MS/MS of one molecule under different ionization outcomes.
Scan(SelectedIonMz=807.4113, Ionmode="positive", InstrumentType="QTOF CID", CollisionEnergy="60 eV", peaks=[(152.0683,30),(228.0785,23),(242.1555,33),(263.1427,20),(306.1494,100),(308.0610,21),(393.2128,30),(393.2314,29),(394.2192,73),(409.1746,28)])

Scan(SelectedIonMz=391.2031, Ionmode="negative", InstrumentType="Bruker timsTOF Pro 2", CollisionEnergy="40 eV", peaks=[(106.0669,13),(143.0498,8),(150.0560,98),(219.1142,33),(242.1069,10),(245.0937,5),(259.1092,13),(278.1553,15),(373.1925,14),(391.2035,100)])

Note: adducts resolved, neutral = 392.2110 from 807.4113 as [2M+Na]+, 392.2104 from 391.2031 as [M-H]-.
Assigned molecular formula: C24H28N2O3
Assign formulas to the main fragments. from the [2M+Na]+ precursor, 306.1494 C20H20NO2+, 263.1427 C19H19O+, 228.0785 C15H11NNa+
What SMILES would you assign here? Cc1c(NC(=O)CC2CCCc3ccccc32)cccc1C(=O)N1CCOCC1
